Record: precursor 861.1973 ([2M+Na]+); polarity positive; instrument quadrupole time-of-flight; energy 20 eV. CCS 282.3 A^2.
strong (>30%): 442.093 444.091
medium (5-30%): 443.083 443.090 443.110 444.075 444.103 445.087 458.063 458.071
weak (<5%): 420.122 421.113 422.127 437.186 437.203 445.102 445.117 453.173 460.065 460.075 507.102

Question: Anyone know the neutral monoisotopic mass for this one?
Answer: 419.1037
Question: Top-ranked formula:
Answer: C23H18ClN3O3
Question: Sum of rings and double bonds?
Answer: 16
